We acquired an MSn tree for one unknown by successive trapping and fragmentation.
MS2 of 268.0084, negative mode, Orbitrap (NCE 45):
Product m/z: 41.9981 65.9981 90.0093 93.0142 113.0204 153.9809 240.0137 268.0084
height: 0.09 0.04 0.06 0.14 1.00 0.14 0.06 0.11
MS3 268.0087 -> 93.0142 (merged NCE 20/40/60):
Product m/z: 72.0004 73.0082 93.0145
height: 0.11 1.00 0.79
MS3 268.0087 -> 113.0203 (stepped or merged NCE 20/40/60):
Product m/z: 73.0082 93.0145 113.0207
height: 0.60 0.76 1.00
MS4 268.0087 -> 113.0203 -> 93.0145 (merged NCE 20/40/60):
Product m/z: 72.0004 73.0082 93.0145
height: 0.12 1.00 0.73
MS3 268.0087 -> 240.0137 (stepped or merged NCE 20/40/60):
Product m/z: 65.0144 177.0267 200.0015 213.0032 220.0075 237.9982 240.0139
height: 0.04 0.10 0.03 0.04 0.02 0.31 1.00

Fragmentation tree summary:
C11H5ClF2N3O- -(C5H3ClFN3O)-> C6H2F-
C11H5ClF2N3O- -(C5H2ClN3O)-> C6H3F2- -(FH)-> C6H2F-
C11H5ClF2N3O- -(CO)-> C10H5ClF2N3-
Ion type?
[M-H]-
Formula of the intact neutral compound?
C11H6ClF2N3O
Compound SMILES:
O=C(Nc1cnc(Cl)nc1)c1ccc(F)c(F)c1
